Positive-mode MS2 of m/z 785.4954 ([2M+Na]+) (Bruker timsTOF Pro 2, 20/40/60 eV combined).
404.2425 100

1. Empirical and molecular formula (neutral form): C22H31N5O
2. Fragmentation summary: 404.2425 C22H31N5NaO+
